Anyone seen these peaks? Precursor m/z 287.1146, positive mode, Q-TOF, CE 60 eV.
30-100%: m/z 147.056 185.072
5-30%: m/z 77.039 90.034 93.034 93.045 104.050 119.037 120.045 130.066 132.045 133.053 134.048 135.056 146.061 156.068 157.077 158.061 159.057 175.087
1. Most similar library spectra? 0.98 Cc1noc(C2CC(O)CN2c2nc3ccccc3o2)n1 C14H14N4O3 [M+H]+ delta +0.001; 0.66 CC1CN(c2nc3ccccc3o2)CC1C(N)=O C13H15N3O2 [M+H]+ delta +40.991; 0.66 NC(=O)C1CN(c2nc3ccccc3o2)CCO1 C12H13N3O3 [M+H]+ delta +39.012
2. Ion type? [M+K]+
3. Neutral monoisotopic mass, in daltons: 248.1525
4. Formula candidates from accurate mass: C9H21ClN6 (-0.7 ppm), C14H20N2O2 (-4.2 ppm), C12H19F3N2 (+5.7 ppm), C10H16N8 (+6.6 ppm), C11H21FN2O3 (-8.8 ppm); 7 CHNOPSFCl formulas within 10 ppm
5. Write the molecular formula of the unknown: C14H20N2O2
6. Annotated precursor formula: C14H20KN2O2+
7. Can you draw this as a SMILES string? O=C(NCCc1cccc(OC)c1)C1(N)CCC1
